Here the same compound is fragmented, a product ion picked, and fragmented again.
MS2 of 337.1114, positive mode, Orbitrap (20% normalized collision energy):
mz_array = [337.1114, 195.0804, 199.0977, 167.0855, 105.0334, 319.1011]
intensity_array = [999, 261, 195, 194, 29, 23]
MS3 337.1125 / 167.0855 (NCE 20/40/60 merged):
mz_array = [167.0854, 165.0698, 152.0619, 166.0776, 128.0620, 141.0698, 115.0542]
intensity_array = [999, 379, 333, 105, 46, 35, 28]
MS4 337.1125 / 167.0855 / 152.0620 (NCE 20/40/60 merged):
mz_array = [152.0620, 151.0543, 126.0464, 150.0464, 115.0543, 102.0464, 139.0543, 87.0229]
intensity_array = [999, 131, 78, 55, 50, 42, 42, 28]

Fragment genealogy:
C18H17N4OS+, minus C5H6N4OS gives C13H11+, minus CH3 gives C12H8+
What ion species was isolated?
[M+H]+
Identify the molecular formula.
C18H16N4OS
Which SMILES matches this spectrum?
Nc1cc(N)nc(SC(C(=O)c2ccccc2)c2ccccc2)n1
